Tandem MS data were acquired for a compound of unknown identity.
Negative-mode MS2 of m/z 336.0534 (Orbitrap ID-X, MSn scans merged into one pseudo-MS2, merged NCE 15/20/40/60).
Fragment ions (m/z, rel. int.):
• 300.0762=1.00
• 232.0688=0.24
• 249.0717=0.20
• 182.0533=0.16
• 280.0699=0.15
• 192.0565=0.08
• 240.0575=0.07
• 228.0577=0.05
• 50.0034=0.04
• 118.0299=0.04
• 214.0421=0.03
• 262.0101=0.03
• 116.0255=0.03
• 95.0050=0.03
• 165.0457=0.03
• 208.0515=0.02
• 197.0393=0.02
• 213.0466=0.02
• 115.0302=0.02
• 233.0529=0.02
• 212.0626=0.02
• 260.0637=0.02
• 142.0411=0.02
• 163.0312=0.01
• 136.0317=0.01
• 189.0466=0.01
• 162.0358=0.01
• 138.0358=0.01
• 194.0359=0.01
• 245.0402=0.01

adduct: [M+Cl]-
formula: C13H11F4N3O
smiles: Cc1nc(Nc2ccc(OC(F)F)cc2)cc(C(F)F)n1
name: N-[4-(difluoromethoxy)phenyl]-6-(difluoromethyl)-2-methylpyrimidin-4-amine
